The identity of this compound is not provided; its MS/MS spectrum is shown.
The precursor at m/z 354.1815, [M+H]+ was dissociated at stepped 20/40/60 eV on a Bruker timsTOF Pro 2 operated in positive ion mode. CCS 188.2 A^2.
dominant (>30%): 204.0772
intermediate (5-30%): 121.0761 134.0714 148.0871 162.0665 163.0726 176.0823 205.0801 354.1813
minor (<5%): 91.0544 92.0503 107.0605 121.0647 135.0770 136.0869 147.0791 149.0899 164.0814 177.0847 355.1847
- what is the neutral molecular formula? C20H23N3O3
- Canonical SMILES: C(Oc1ccccc1C(C)(C)C)C(=O)N1CC(=O)Nc2c(C)ccnc21
